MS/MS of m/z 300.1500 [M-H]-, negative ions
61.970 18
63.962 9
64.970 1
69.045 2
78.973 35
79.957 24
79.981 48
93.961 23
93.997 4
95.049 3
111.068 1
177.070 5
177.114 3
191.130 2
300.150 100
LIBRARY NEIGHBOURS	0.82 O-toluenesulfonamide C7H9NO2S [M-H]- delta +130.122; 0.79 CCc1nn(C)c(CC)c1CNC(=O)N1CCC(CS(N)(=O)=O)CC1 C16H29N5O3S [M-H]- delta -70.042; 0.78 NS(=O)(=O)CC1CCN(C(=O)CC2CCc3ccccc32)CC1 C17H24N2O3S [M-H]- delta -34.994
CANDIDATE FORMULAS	C12H23N5O2S (+0.1 ppm), C9H24FN5O3S (-3.7 ppm), C7H18F3N9O (-4.5 ppm); 10 CHNOPSFCl formulas within 5 ppm
FORMULA	C12H23N5O2S
FRAGMENTS	177.114 C9H13N4-; 177.070 C6H13N2O2S-; 95.049 C4H5N3-; 93.997 CH4NO2S-; 79.981 H2NO2S-; 78.973 HNO2S-; 63.962 O2S-; 61.970 NOS-
SMILES	CCn1c(C)nnc1CN1CCCCC1CS(N)(=O)=O
INSTRUMENT	Orbitrap ID-X, MSn scans merged into one pseudo-MS2
COLLISION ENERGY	NCE 20/40/45/60 merged
